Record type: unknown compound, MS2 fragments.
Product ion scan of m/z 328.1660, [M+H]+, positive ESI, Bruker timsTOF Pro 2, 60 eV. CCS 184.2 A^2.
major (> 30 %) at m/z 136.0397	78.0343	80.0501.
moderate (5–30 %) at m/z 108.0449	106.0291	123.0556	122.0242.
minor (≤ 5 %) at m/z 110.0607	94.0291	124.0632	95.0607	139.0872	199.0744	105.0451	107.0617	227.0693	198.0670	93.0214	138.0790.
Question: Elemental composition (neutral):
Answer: C18H21N3O3
Question: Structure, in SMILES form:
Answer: COc1ncccc1C(=O)NCc1ccnc(OC2CCCC2)c1
